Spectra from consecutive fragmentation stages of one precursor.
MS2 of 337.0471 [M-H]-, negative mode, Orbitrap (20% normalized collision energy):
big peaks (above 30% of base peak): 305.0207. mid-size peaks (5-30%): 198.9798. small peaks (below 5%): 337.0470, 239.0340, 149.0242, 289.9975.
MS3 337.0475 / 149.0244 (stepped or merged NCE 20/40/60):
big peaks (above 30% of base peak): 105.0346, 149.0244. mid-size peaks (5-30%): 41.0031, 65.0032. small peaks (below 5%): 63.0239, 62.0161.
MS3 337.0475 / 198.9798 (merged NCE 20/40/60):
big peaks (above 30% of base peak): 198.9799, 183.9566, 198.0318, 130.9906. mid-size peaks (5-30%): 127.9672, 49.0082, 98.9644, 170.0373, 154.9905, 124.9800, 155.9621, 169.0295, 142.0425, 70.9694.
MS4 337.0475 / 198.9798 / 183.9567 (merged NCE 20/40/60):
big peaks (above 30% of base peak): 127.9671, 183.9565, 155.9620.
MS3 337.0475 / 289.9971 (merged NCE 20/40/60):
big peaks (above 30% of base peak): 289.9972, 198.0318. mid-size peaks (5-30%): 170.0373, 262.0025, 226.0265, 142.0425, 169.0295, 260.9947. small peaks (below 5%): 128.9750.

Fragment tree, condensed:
C16H14ClO6-, minus C8H9ClO3 gives C8H5O3-
C16H14ClO6-, minus C8H10O2 gives C8H4ClO4-, minus CH3 gives C7HClO4-
C16H14ClO6-, minus C2H7O gives C14H7ClO5-
1. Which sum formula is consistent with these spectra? C16H15ClO6
2. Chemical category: Benzene and substituted derivatives / Benzophenones
3. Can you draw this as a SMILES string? COc1cc(O)c(C(=O)c2c(C)cc(O)cc2OC)c(O)c1Cl
4. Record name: Griseophenone B
